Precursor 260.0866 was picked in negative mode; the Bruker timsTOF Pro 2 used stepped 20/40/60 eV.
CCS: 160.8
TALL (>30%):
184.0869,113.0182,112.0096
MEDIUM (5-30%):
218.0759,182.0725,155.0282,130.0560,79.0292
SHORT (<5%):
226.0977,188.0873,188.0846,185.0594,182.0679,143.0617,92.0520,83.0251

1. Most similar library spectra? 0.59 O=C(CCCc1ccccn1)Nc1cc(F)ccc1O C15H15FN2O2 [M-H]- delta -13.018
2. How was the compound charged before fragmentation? [M-H]-
3. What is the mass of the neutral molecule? 261.0936
4. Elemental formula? C13H15N3OS
5. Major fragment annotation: 218.0759 C11H12N3S-, 113.0182 C4H5N2S-, 112.0096 C4H4N2S-
6. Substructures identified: amide; benzene ring; thiazole
7. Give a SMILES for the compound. CC(=O)Nc1ccccc1CNc1ncc(C)s1
